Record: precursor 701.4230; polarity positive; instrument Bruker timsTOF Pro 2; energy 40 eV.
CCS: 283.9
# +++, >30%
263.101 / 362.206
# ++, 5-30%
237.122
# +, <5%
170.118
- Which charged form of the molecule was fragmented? [2M+Na]+
- Which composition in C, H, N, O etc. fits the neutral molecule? C17H29N3O4
- How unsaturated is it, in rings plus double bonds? 5
- Elucidated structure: CCOC(=O)C1CCCN(CC(=O)NC(=O)NC2CCCCC2)C1
